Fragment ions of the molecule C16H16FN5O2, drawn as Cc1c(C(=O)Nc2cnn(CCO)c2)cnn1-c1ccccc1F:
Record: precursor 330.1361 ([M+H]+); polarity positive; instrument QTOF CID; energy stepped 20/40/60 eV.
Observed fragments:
95.0293 3.6 (C6H4F+)
118.0293 2.2
128.0498 4.2
134.0406 5.3
136.0559 15.8
148.0560 4.7
151.0672 3.8
155.0606 4.4 (C10H7N2+)
160.0434 2.9 (C9H5FN2+)
174.0595 2.4 (C10H7FN2+)
175.0667 3.8 (C10H8FN2+)
177.0828 11.3 (C10H10FN2+)
203.0621 100.0 (C11H8FN2O+)
330.1374 72.5 (C16H17FN5O2+)
Collision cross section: 186.3
